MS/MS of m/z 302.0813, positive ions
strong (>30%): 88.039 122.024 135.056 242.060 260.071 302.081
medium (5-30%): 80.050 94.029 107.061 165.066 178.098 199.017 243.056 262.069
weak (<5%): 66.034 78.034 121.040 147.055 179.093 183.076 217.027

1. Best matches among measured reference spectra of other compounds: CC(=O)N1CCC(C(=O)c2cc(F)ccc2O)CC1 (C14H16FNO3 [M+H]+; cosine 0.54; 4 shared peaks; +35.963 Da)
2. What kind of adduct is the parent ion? [M+H]+
3. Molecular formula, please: C11H15N3O5S
4. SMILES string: CNS(=O)(=O)c1ccc(C(=O)NCCOC(C)=O)cn1
5. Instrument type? Bruker timsTOF Pro 2
6. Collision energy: 20/40/60 eV combined
7. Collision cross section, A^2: 169.9
